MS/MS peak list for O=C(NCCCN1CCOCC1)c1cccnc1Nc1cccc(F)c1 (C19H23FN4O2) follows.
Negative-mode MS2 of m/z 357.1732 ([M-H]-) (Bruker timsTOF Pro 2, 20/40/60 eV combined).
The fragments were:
#1 93.047 ... 3
#2 160.056 ... 4
#3 167.061 ... 4
#4 185.052 ... 25
#5 187.068 ... 77
#6 357.174 ... 100
Ion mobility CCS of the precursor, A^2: 187.2
